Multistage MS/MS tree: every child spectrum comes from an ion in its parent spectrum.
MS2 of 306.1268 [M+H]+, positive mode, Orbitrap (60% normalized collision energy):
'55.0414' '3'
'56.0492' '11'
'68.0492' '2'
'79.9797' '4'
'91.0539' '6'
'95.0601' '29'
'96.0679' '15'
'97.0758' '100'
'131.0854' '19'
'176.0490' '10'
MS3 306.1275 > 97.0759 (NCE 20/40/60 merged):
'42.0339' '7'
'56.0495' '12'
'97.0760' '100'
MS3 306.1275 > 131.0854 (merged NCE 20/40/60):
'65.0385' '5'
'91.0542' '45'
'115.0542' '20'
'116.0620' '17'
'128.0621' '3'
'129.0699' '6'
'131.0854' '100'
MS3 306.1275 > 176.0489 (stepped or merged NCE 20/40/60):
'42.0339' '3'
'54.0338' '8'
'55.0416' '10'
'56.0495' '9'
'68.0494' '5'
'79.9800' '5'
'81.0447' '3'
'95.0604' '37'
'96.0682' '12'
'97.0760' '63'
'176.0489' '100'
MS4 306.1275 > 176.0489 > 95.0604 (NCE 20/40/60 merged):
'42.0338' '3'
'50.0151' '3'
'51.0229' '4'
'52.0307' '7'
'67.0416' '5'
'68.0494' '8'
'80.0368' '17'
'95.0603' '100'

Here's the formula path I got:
C15H20N3O2S+ -(C10H11NO2S)-> C5H9N2+
C15H20N3O2S+ -(C5H9N3O2S)-> C10H11+
C15H20N3O2S+ -(C10H10)-> C5H10N3O2S+ -(H3NO2S)-> C5H7N2+
formula: C15H19N3O2S
smiles: Cc1ccc2c(c1)CCC2NS(=O)(=O)c1c(C)cnn1C
